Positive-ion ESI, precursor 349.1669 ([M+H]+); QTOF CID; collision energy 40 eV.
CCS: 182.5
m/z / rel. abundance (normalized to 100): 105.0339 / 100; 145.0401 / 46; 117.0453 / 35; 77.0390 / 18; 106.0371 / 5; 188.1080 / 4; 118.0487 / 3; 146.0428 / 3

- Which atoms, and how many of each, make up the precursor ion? C20H21N4O2+
- Calculated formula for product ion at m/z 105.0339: C7H5O+
- Informative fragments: 105.0339 = benzoyl; 77.0390 = phenyl
- So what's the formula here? C20H20N4O2
- Structural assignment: O=C(NC1CCN(C(=O)c2ccccc2)CC1)c1cc2cccn2cn1
- Give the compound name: N-(1-benzoylpiperidin-4-yl)pyrrolo[1,2-c]pyrimidine-3-carboxamide
